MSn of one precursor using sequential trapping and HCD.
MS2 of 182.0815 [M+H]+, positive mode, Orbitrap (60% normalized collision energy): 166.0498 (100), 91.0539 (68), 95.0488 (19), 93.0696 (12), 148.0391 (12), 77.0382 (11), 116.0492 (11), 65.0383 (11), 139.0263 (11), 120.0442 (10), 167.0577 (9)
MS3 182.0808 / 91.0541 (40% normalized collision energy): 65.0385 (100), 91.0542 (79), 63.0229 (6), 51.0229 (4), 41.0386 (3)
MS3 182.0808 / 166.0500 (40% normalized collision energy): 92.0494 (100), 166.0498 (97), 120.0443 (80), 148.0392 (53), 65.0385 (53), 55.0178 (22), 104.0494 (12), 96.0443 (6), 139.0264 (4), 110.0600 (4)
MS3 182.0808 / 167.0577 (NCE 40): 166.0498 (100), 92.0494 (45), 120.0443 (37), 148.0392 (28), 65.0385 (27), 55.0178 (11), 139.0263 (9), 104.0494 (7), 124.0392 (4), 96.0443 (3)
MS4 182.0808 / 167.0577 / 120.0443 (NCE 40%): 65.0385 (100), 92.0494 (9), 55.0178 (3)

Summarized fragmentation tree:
C9H12NO3+, minus CH4 gives C8H8NO3+
C9H12NO3+, minus CH3 gives C8H9NO3+, minus CH3O2 gives C7H6NO+
Question: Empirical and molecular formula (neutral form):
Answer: C9H11NO3
Question: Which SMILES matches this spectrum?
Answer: CC(C)c1cc(C(=O)O)cc(=O)[nH]1
